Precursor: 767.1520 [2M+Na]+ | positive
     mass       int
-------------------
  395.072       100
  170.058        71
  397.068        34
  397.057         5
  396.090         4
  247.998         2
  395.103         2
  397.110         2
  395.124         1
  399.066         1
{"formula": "C18H17ClN4OS", "fragments": "170.058 C9H9NNaO+", "smiles": "Cc1ccc(-n2cnnc2SCCC(=O)Nc2ccccc2)cc1Cl", "instrument": "Bruker timsTOF Pro 2", "collision_energy": "60 eV", "ccs": "281.1"}
